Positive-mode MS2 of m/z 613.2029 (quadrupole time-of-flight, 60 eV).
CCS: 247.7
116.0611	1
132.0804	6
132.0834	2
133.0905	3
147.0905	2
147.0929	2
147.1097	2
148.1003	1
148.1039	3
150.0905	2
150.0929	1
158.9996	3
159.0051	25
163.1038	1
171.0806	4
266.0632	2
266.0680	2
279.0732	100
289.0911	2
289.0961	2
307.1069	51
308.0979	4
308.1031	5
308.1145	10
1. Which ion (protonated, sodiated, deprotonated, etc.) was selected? [2M+H]+
2. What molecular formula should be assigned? C16H13F3N2O
3. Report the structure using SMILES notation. O=C(Nc1ccc2c(c1)CCCN2)c1ccc(F)c(F)c1F
4. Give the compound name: 2,3,4-trifluoro-N-(1,2,3,4-tetrahydroquinolin-6-yl)benzamide
